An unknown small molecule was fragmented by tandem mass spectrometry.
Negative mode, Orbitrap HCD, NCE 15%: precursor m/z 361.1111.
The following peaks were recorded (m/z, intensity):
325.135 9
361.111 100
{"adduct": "[M+Cl]-", "precursor_ion": "C19H19ClFN2O2-", "neutral_losses": "ClH (hydrogen chloride) to 325.135", "formula": "C19H19FN2O2", "rdbe": "11", "smiles": "O=C(CCc1ccccc1)NC1CC(=O)N(c2ccc(F)cc2)C1"}
